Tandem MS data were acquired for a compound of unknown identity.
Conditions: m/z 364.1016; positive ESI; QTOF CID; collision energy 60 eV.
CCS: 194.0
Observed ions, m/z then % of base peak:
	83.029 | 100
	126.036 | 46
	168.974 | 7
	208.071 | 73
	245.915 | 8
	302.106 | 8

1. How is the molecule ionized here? [M+H]+
2. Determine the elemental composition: C18H18FNO4S
3. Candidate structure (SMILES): O=S(=O)(Cc1ccccc1F)N1CCCC1c1ccc2c(c1)OCO2
